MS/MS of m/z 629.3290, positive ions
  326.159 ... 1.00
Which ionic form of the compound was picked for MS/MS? [2M+Na]+
Which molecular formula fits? C15H21N5O2
Fragment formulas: 326.159 C15H21N5NaO2+
MS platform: Bruker timsTOF Pro 2
Which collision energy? 40 eV
Collision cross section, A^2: 251.0
